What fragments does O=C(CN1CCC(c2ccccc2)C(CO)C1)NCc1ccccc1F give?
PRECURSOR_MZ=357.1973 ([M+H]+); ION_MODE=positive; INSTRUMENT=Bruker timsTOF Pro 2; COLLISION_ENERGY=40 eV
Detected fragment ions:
(74.060 68)
(100.076 80)
(109.045 140)
(138.072 132)
(174.128 167)
(186.128 150)
(204.139 999)
(209.109 57)
